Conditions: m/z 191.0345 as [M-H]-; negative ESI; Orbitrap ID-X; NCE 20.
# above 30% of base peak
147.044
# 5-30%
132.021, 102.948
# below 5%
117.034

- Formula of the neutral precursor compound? C10H8O4
- Which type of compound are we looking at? Organoheterocyclic compounds / Benzofurans
- Top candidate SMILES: COc1cccc2cc(C(=O)O)oc12
